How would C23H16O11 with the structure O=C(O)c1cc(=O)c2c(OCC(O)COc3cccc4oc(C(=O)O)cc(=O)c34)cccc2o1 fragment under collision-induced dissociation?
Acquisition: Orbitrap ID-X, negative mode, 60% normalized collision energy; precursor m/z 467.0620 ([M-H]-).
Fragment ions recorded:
(91.019 m/z, 447) / (109.029 m/z, 459) / (135.008 m/z, 752) / (143.050 m/z, 568) / (145.029 m/z, 590) C9H5O2- / (149.024 m/z, 337) / (159.045 m/z, 530) C10H7O2- / (161.024 m/z, 999) C9H5O3- / (185.024 m/z, 343) C11H5O3- / (187.039 m/z, 668) C11H7O3- / (213.019 m/z, 339) C12H5O4- / (277.049 m/z, 363)
